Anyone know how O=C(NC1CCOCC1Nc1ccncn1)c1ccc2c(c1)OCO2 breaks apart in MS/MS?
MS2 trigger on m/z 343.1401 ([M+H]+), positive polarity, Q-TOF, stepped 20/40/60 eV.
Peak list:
High: 343.1414 / 149.0238. Mid: 121.0289 / 178.0981 / 96.0562 / 108.0563 / 325.1302. Low: 83.0498.
CCS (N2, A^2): 186.9
